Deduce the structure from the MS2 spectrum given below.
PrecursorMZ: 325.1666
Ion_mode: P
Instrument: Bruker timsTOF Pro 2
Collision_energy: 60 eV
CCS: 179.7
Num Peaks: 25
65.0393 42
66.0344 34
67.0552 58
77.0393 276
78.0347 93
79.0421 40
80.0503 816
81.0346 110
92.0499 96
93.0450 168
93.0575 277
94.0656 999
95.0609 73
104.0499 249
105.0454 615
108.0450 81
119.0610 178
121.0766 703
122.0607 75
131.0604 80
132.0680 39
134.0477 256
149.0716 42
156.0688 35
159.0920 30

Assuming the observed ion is [M+H]+, M is 325.1666 - 1.0073 = 324.1593 Da.
34 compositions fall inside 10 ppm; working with C18H20N4O2 (+2.2 ppm; RDBE 11).
Major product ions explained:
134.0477 C7H6N2O+, loss of C11H15N2O
121.0766 C7H9N2+, loss of C11H12N2O2
119.0610 C7H7N2+, loss of C11H14N2O2
105.0454 C6H5N2+, loss of C12H16N2O2
104.0499 C7H6N+, loss of C11H15N3O2
94.0656 C6H8N+, loss of C12H13N3O2
93.0575 C6H7N+, loss of C12H14N3O2
80.0503 C5H6N+, loss of C13H15N3O2
77.0393 C6H5+, loss of C12H16N4O2; phenyl
Cleaved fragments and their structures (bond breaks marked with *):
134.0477 *C(=O)C1CC1c1cnn(*)c1
121.0766 *C1CC1c1cnn(C)c1
119.0610 *C1CC1c1cnn(C)c1
105.0454 *C1CC1c1cnn(*)c1
Identified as CC1CN(C(=O)C2CC2c2cnn(C)c2)c2ccccc2NC1=O (molecular formula C18H20N4O2).
